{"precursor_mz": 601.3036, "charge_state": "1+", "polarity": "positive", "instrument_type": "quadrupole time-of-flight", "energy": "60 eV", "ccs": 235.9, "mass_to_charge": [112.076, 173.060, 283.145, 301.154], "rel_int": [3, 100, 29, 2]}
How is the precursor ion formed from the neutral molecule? [2M+H]+
Write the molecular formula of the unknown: C17H20N2O3
What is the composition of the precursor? C34H41N4O6+
Which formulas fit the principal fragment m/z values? 283.145 C17H19N2O2+, 173.060 C11H9O2+
Which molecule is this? 5,6-dimethyl-N-{[(2R)-6-oxopiperidin-2-yl]methyl}-1-benzofuran-3-carboxamide
Connectivity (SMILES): Cc1cc2occ(C(=O)NCC3CCCC(=O)N3)c2cc1C
